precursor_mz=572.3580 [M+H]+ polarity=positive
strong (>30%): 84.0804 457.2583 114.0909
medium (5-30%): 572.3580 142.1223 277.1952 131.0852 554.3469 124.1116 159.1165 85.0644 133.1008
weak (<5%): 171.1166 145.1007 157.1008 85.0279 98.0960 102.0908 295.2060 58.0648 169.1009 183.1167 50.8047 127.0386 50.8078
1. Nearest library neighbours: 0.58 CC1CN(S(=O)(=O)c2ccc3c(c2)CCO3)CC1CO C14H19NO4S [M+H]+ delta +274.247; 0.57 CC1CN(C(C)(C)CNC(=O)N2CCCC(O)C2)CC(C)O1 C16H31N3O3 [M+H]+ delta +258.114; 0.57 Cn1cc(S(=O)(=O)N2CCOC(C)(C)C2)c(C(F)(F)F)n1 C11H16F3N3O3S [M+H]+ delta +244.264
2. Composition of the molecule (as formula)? C33H49NO7
3. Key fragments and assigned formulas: 457.2583 C27H37O6+, 114.0909 C6H12NO+, 84.0804 C5H10N+
4. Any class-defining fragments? 84.0804 = tetrahydropyridinium (piperidine type)
5. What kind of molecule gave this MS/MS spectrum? Fluorenes
6. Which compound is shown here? Veratrosine
7. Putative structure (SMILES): C1NC(C(C)c2ccc3c(c2C)CC2C3CC=C3CC(OC4OC(CO)C(O)C(O)C4O)CCC32C)C(O)CC1C
8. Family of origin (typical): Melanthiaceae
9. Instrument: Orbitrap ID-X
10. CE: NCE 45%
